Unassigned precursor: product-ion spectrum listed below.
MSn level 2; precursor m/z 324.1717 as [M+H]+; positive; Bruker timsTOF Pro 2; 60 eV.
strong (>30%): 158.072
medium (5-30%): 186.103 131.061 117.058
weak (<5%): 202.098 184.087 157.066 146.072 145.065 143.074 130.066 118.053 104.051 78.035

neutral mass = 323.1634
fragments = 186.103 C11H12N3+, 158.072 C9H8N3+, 146.072 C8H8N3+
formula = C19H21N3O2
groups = alcohol, benzene ring, pyridine, pyrazole
smiles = CCc1cccc(OCC(O)Cn2nccc2-c2cccnc2)c1
